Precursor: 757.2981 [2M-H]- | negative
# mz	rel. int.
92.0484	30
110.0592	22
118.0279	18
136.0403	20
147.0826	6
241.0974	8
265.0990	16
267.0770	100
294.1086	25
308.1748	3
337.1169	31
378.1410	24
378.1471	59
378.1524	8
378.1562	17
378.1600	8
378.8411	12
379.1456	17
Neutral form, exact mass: 379.1532
What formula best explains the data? C21H21N3O4
The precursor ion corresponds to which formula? C42H41N6O8-
What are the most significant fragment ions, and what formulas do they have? 378.1471 C21H20N3O4-, 267.0770 C15H11N2O3-, 136.0403 C7H6NO2-, 118.0279 C7H4NO-, 110.0592 C6H8NO-
Structure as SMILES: COc1cccc(NC(=O)c2cccc(NC(=O)Cc3c(C)noc3C)c2)c1
Instrument: Bruker timsTOF Pro 2
Energy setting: 60 eV
Collision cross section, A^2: 273.2
